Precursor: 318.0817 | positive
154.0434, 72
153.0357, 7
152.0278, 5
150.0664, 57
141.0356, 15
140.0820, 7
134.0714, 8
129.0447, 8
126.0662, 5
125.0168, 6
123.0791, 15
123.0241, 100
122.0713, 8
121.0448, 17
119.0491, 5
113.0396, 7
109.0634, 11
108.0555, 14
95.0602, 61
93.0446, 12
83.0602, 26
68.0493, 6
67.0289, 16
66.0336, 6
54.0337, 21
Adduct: [M+H]+
Neutral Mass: 317.0747
Formula: C14H12FN5OS
Precursor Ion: C14H13FN5OS+
Smiles: Cc1cc(N)nc(SCc2nnc(-c3ccc(F)cc3)o2)n1
Instrument: Orbitrap ID-X
Collision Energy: NCE 60
